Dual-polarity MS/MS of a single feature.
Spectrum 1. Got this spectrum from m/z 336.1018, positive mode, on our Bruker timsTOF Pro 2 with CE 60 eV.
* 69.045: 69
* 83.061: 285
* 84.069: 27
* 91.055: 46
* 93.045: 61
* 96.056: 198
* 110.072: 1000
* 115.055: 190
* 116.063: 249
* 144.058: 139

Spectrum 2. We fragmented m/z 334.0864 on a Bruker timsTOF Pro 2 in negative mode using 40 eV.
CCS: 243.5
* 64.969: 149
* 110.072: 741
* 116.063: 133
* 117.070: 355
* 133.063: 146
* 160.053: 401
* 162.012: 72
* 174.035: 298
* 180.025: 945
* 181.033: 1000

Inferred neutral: 335.0945 from 336.1018 as [M+H]+, 335.0937 from 334.0864 as [M-H]-
Formula: C15H17N3O4S
Fragments: from the [M-H]- precursor, 181.033 C9H9O2S-, 117.070 C9H9-, 116.063 C9H8-, 110.072 C5H8N3-, 64.969 HO2S-
Name: 7-[methyl(1-methyl-1H-pyrazol-4-yl)sulfamoyl]-2,3-dihydro-1H-indene-5-carboxylic acid
Smiles: CN(c1cnn(C)c1)S(=O)(=O)c1cc(C(=O)O)cc2c1CCC2
